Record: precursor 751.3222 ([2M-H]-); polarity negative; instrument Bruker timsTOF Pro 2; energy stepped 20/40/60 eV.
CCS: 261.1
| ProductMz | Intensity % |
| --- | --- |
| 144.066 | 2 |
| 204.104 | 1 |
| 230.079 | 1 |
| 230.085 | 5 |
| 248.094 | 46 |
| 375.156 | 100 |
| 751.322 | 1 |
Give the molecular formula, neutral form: C19H24N2O6. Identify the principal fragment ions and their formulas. 375.156 C19H23N2O6-. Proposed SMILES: COc1ccc(CN2CC(C(=O)N3CCOC(CC(=O)O)C3)CC2=O)cc1.
